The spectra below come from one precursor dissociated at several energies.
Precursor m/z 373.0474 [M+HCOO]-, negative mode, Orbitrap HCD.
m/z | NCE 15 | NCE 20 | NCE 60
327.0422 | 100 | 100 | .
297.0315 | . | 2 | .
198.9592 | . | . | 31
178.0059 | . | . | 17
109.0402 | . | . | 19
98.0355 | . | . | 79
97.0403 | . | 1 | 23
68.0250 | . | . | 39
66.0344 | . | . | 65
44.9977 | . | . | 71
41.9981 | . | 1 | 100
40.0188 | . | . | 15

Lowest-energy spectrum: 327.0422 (C13H13Cl2N4O2-) on top. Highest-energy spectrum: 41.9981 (CNO-) on top.
{"formula": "C13H14Cl2N4O2", "smiles": "O=C(Cn1cc(CO)nn1)NC(C)c1ccc(Cl)cc1Cl"}
